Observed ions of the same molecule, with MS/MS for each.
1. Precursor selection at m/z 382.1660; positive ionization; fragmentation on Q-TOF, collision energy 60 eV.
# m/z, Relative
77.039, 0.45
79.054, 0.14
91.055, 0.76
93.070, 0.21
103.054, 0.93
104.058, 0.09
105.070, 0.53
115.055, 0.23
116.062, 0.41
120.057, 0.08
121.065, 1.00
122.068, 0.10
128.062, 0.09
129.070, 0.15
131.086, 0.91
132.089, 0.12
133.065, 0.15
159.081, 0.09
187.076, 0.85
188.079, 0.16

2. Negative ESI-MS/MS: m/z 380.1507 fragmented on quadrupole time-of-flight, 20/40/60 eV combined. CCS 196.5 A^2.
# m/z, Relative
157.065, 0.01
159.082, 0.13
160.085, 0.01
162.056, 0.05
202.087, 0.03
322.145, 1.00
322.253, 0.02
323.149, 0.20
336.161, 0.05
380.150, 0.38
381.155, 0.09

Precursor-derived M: 381.1587 from 382.1660 as [M+H]+; 381.1580 from 380.1507 as [M-H]-.
{"formula": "C22H23NO5", "fragments": "from the [M+H]+ precursor, 187.076 C12H11O2+, 131.086 C10H11+, 121.065 C8H9O+, 103.054 C8H7+, 91.055 C7H7+", "smiles": "Cc1ccc(C)c2c(C)c(C(=O)NCCc3ccc(OCC(=O)O)cc3)oc12"}
